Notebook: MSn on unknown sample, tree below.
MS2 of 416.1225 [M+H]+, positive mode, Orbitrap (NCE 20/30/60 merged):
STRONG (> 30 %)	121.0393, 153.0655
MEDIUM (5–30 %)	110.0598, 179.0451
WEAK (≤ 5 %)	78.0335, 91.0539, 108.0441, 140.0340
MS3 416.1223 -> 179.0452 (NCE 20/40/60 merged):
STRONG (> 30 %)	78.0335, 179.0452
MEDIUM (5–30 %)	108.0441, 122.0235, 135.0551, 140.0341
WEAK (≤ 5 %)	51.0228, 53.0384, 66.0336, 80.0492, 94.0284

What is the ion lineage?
C21H17F3N3O3+ -(C13H10F3N)-> C8H7N2O3+
- Predicted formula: C21H16F3N3O3
- Name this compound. S1P1 Agonist III
- Connectivity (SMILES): COc1ccncc1C(=O)NC(=O)Nc1ccc(-c2ccccc2)c(C(F)(F)F)c1
